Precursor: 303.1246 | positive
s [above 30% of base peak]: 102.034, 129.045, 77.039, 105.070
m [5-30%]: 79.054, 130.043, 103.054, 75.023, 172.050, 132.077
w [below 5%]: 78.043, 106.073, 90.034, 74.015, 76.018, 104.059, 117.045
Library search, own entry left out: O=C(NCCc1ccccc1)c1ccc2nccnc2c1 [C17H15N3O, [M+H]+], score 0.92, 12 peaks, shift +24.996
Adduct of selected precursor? [M+H]+
State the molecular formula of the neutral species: C18H14N4O
Annotated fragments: 105.070 C8H9+; 103.054 C8H7+; 77.039 C6H5+
What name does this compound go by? 3-(3,4-dimethylphenyl)-2H-[1,2,4]triazino[2,3-c]quinazolin-2-one
Structure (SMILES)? c1cc(-c2nn3cnc4ccccc4c3nc2=O)cc(C)c1C
Instrument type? Bruker timsTOF Pro 2
Collision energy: 60 eV
CCS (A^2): 171.3
